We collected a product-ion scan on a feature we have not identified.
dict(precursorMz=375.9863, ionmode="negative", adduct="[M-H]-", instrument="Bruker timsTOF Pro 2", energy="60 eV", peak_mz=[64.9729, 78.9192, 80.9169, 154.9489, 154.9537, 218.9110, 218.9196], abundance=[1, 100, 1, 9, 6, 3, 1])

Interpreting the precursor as [M-H]- gives M = 375.9863 + 1.0073, i.e. 376.9936 Da.
Allowing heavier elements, C13H16BrNO5S fits at +0.9 ppm (RDBE 6).
Product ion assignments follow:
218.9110 C6H4BrO2S-, loss of C7H11NO3
154.9489 C6H4Br-, loss of C7H11NO5S
78.9192 Br-, loss of C13H15NO5S; bromide
Substructures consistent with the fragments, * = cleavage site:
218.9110 *S(=O)(=O)c1ccc(Br)cc1
154.9489 *c1ccc(Br)cc1
Result: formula C13H16BrNO5S, SMILES COCC1(C(=O)O)CCCN1S(=O)(=O)c1ccc(Br)cc1
